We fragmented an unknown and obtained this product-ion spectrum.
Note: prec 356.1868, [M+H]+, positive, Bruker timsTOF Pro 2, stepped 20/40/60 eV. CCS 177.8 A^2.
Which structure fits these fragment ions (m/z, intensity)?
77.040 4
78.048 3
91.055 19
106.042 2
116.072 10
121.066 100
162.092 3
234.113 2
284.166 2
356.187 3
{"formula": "C21H25NO4", "smiles": "COc1cccc(COC(C)C(=O)N2CCOc3ccc(C)cc3C2)c1"}
